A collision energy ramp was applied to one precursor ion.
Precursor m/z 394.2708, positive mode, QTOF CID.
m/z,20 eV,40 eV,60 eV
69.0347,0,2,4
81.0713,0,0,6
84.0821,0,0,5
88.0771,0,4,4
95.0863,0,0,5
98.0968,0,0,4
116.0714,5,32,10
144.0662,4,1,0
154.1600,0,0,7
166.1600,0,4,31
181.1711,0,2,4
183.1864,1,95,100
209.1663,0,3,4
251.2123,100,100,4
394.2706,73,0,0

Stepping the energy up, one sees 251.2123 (C15H27N2O+) lose its lead to 183.1864 (C11H23N2+).
{"adduct": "[M+H]+", "fragments": "251.2123 C15H27N2O+; 183.1864 C11H23N2+; 166.1600 C11H20N+; 116.0714 C5H10NO2+", "formula": "C21H35N3O4", "smiles": "COCC(=O)NC(C)C(=O)N1CCCC(C2CCN(C(=O)C3CC3)CC2)CC1"}
